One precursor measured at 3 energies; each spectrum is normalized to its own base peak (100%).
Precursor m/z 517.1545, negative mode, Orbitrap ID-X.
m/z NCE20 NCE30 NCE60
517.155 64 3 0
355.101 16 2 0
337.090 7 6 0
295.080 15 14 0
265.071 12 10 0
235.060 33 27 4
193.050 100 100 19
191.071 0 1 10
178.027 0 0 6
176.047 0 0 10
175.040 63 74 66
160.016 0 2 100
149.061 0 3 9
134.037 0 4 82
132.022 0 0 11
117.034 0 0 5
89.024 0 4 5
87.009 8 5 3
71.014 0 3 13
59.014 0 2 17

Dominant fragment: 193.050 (C10H9O4-) at low energy, 160.016 (C9H4O3-) at high energy.
- Adduct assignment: [M-H]-
- Which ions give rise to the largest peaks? 355.101 C16H19O9-, 295.080 C14H15O7-, 265.071 C13H13O6-, 235.060 C12H11O5-, 193.050 C10H9O4-, 191.071 C11H11O3-, 175.040 C10H7O3-, 160.016 C9H4O3-
- Top-ranked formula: C22H30O14
- State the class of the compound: Hydroxycinnamic acids and derivatives
- Name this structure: Arillatose B
- Structure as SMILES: COc1cc(C=CC(=O)OCC2OC(OC3(CO)OC(CO)C(O)C3O)C(O)C(O)C2O)ccc1O
